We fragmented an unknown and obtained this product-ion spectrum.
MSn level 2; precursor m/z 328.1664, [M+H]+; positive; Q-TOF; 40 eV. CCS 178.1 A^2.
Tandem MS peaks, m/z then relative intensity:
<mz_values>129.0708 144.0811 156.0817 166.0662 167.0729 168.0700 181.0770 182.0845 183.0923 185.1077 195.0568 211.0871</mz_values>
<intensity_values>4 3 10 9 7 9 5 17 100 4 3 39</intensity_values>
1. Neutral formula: C18H21N3O3
2. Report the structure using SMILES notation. C1(c2c(C(=O)NCC3CCOCO3)cnn2-c2ccccc2)CC1
